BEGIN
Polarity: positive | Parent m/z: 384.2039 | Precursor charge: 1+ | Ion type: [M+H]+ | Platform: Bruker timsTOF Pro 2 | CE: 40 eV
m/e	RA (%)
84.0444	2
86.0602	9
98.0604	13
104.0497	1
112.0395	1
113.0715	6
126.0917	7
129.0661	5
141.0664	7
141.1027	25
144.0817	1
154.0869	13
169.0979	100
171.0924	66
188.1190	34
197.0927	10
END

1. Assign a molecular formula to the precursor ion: C20H26N5O3+
2. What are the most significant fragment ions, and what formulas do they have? 188.1190 C11H14N3+; 171.0924 C11H11N2+; 169.0979 C8H13N2O2+; 154.0869 C8H12NO2+; 141.1027 C7H13N2O+
3. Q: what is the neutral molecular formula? C20H25N5O3
4. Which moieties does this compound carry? amide, imide, urea, benzene ring, pyrazole
5. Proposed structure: CC1(C)NC(=O)N(CCCC(=O)NCCc2cnn(-c3ccccc3)c2)C1=O
